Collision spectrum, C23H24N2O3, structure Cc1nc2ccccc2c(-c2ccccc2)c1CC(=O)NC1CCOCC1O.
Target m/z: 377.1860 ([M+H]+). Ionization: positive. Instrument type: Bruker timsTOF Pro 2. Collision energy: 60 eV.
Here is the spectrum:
[260.108, 114] (C18H14NO+)
[234.129, 21] (C17H16N+)
[232.113, 999] (C17H14N+)
[231.105, 228]
[230.097, 166] (C17H12N+)
[217.090, 459] (C16H11N+)
[216.086, 26]
[215.087, 42] (C17H11+)
[115.055, 45]
CCS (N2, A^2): 194.0
